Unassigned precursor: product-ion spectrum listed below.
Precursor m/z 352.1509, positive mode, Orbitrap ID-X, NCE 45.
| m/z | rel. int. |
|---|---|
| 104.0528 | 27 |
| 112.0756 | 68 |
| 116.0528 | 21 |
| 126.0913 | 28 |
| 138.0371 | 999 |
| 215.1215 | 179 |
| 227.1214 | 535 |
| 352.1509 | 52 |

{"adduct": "[M+H]+", "formula": "C17H25N3OS2", "smiles": "O=C(C1CCCN(Cc2nc3c(s2)CCC3)C1)N1CCSCC1"}
